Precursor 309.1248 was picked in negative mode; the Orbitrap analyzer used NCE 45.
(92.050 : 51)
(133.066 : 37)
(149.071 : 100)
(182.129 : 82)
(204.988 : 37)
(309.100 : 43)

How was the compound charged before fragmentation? [M-H]-. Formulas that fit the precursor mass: C18H18N2O3 (+1.1 ppm), C11H24ClN4O2P (-1.5 ppm), C15H22ClF3O (+3.1 ppm), C10H22N4O5S (+3.2 ppm), C17H23ClO3 (-4.8 ppm); 21 CHNOPSFCl formulas within 5 ppm. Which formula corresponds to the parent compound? C18H18N2O3. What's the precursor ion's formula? C18H17N2O3-. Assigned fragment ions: 149.071 C8H9N2O-, 133.066 C9H9O-, 92.050 C6H6N-. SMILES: CNC(=O)c1cccc(NC(=O)C2CCOc3ccccc32)c1.
